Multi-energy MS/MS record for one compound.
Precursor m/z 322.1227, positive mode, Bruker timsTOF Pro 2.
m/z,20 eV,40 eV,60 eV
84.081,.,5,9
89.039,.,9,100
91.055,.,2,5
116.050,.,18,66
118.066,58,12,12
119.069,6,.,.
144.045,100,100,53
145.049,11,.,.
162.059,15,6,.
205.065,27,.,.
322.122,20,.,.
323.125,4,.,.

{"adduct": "[M+H]+", "fragments": "162.059 C6H12NO2S+, 144.045 C9H6NO+, 118.066 C8H8N+, 116.050 C8H6N+", "formula": "C15H19N3O3S", "smiles": "O=C(NC1CCCN(S(C)(=O)=O)C1)c1cc2ccccc2[nH]1", "name": "N-(1-methanesulfonylpiperidin-3-yl)-1H-indole-2-carboxamide"}
